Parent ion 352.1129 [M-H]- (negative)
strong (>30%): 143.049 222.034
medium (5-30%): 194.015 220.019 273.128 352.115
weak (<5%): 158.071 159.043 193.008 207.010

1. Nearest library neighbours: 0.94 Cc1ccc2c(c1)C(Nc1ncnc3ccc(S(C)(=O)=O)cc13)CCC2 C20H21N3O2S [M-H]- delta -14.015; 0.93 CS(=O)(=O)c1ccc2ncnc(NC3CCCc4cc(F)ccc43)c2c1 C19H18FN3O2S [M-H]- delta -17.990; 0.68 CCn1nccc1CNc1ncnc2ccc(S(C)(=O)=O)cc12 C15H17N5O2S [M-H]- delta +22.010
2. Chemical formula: C19H19N3O2S
3. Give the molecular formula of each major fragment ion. 273.128 C18H15N3-; 222.034 C9H8N3O2S-; 220.019 C9H6N3O2S-; 207.010 C8H5N3O2S-; 194.015 C8H6N2O2S-; 193.008 C8H5N2O2S-
4. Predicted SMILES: CS(=O)(=O)c1ccc2ncnc(NC3CCCc4ccccc43)c2c1
5. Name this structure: 6-methanesulfonyl-N-(1,2,3,4-tetrahydronaphthalen-1-yl)quinazolin-4-amine
6. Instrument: Bruker timsTOF Pro 2
7. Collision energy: 40 eV
8. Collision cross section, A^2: 187.6
